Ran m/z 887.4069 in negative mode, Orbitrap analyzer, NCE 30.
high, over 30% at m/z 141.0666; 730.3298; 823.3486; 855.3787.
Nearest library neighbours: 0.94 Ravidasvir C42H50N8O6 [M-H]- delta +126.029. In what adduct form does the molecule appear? [M-H]-. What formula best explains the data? C49H54F2N8O6. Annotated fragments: 855.3787 C48H49F2N8O5-; 141.0666 C6H9N2O2-. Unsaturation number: 26. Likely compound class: Fluorenes. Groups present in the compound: amide, methoxy, carbamate, benzene ring, piperidine, pyrrolidine, imidazole. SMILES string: C12(CC1)CC(c1ncc(-c3ccc4c(c3)C(F)(F)c3cc(-c5ccc6nc(C7C8CCC(C8)N7C(=O)C(NC(=O)OC)C(C)C)[nH]c6c5)ccc3-4)[nH]1)N(C(=O)C(NC(=O)OC)C(C)C)C2. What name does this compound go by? Ledipasvir.
